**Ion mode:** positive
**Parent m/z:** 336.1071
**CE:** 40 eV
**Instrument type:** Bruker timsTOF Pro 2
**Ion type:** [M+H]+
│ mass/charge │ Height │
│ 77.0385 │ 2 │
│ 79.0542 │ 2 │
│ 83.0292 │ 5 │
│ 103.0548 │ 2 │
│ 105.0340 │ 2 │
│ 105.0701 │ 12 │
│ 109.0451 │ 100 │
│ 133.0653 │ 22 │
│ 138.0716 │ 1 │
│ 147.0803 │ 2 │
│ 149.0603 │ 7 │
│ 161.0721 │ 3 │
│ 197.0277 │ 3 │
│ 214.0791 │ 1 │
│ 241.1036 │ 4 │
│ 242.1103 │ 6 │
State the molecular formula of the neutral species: C17H18FNO3S. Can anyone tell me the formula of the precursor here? C17H19FNO3S+. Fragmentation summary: 133.0653 C9H9O+; 109.0451 C7H6F+; 105.0701 C8H9+. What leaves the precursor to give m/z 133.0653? C8H10FNO2S. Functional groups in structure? sulfonamide, benzene ring, aryl fluoride. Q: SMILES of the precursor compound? CN(Cc1cccc(F)c1)S(=O)(=O)c1ccc2c(c1)CCCO2. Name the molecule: N-[(3-fluorophenyl)methyl]-N-methyl-3,4-dihydro-2H-1-benzopyran-6-sulfonamide.
